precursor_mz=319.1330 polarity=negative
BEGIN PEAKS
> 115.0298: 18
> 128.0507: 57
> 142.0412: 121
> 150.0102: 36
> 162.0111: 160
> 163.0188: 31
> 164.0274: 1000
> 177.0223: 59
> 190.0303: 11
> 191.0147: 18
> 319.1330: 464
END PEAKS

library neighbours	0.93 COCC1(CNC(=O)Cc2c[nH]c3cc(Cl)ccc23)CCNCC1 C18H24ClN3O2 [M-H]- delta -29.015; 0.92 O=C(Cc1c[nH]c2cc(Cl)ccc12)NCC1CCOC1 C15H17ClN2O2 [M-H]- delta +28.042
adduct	[M-H]-
formula	C16H21ClN4O
fragments	177.0223 C9H6ClN2-; 164.0274 C9H7ClN-; 162.0111 C9H5ClN-; 150.0102 C8H5ClN-; 128.0507 C9H6N-
smiles	c1cc(Cl)cc2[nH]cc(CC(=O)N3CCN(C)CC3CN)c12
name	1-[2-(aminomethyl)-4-methylpiperazin-1-yl]-2-(6-chloro-1H-indol-3-yl)ethan-1-one
instrument	Bruker timsTOF Pro 2
collision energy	40 eV
ccs	185.3
